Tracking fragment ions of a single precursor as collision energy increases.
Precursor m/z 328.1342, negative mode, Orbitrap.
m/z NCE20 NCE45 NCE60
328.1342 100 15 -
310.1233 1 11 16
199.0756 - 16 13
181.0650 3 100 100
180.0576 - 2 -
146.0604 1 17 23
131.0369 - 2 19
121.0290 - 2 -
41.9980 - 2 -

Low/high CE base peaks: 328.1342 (C22H18NO2-) / 181.0650 (C13H9O-).
- Which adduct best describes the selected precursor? [M-H]-
- what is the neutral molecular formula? C22H19NO2
- Tentative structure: CCc1ccccc1NC(=O)c1ccc(C(=O)c2ccccc2)cc1
